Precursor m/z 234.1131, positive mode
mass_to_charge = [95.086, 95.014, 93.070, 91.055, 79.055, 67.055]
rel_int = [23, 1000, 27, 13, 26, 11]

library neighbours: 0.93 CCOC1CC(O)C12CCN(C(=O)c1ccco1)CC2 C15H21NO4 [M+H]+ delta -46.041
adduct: [M+H-CH3OH]+
candidate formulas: C14H19NO4 (+2.4 ppm), C12H24FNS2 (-5.2 ppm), C9H20ClN5O2 (+5.6 ppm), C14H20ClN3 (-9.6 ppm); 13 CHNOPSFCl formulas within 10 ppm
formula: C14H19NO4
fragments: 95.014 C5H3O2+
smiles: C1CCCC(CNC(=O)c2ccoc2)(C(=O)OC)C1
instrument: Bruker timsTOF Pro 2
collision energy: 60 eV
ccs: 159.7
